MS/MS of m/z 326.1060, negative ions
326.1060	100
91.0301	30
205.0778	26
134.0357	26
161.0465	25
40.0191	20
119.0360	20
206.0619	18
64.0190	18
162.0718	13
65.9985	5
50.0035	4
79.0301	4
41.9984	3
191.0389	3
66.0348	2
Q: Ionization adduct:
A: [M-H]-
Q: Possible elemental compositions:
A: C13H23F2NO2S2 (-1.7 ppm), C18H18ClN3O (-1.7 ppm), C15H21NO5S (-2.3 ppm); 22 CHNOPSFCl formulas within 5 ppm
Q: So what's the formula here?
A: C15H21NO5S
Q: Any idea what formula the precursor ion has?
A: C15H20NO5S-
Q: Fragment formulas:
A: 205.0778 C8H15NO3S-; 65.9985 C3NO-; 64.0190 C4H2N-; 50.0035 C3N-; 40.0191 C2H2N-
Q: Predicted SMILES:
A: COc1ccc(OCC(=O)N(C)C2(C)CCS(=O)(=O)C2)cc1
Q: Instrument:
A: Orbitrap ID-X, MSn scans merged into one pseudo-MS2
Q: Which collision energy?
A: stepped or merged NCE 20/30/40/60
